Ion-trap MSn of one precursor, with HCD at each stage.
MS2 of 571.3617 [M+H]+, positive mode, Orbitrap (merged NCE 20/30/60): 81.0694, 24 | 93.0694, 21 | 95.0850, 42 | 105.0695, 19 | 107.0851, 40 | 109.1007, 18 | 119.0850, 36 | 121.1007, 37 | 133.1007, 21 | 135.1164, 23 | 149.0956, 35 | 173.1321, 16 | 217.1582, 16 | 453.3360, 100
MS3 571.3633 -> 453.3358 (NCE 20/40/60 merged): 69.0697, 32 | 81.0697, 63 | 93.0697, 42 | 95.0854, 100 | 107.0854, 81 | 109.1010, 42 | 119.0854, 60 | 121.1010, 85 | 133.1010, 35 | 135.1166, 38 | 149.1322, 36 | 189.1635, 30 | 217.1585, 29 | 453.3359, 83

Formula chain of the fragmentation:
C34H51O7+ -(C4H6O4)-> C30H45O3+
1. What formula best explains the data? C34H50O7
2. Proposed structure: CC1(C(=O)O)CCC2(C)CCC3(C)C(=CC(=O)C4C5(C)CCC(OC(=O)CCC(=O)O)C(C)(C)C5CCC43C)C2C1
3. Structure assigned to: carbenoxolone
